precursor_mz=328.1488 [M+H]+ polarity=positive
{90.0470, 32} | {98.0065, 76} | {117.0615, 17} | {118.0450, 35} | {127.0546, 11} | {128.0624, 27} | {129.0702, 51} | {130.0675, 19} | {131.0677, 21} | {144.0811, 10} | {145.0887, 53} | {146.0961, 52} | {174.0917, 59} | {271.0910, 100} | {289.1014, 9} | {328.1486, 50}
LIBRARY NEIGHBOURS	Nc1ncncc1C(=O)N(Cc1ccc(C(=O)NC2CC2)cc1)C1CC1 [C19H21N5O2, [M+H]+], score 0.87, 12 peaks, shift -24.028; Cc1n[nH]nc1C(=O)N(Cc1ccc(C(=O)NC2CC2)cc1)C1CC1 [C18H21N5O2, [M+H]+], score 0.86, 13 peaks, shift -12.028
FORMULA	C18H21N3OS
SMILES	O=C(NC1CC1)c1ccc(CN(Cc2cncs2)C2CC2)cc1
NAME	N-cyclopropyl-4-({cyclopropyl[(1,3-thiazol-5-yl)methyl]amino}methyl)benzamide
INSTRUMENT	Bruker timsTOF Pro 2
COLLISION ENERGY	stepped 20/40/60 eV
CCS	186.8
